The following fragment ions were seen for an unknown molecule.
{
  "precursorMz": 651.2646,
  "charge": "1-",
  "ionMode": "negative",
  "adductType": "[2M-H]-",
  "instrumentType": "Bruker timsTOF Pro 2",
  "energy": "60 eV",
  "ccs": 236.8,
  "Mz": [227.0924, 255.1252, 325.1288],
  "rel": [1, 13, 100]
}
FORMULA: C15H17F3N4O
NAME: 5-[4-(1,1,1-trifluoropropan-2-yl)piperazine-1-carbonyl]-1H-1,3-benzodiazole
SMILES: CC(N1CCN(C(=O)c2ccc3[nH]cnc3c2)CC1)C(F)(F)F
